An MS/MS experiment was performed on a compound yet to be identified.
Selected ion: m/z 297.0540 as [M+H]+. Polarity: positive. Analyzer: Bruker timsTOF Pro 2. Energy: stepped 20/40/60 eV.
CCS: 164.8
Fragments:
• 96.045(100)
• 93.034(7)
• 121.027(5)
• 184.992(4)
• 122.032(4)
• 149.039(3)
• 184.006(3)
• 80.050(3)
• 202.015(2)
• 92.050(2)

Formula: C12H12N2O5S
Smiles: CC(NS(=O)(=O)c1ccc(C(=O)O)cc1)c1ccon1
